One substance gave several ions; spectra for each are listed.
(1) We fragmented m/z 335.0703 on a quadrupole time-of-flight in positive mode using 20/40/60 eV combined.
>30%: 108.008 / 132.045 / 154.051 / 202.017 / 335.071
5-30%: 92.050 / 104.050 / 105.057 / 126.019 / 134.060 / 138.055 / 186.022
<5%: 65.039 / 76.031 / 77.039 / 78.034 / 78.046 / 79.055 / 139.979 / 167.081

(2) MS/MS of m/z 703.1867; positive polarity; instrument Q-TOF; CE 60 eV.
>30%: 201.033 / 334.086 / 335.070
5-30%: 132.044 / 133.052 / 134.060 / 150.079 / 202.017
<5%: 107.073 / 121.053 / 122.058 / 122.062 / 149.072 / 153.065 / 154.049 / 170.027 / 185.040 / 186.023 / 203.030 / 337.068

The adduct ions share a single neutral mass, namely 351.0896 from 335.0703 as [M+H-NH3]+, 351.0897 from 703.1867 as [2M+H]+.
1. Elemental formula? C15H17N3O5S
2. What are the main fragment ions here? from the [M+H-NH3]+ precursor, 202.017 C7H8NO4S+, 134.060 C8H8NO+, 132.045 C8H6NO+, 108.008 C5H2NO2+, 105.057 C7H7N+
3. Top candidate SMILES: CCn1cc(S(=O)(=O)N(C)c2ccc(C(N)=O)cc2)cc1C(=O)O
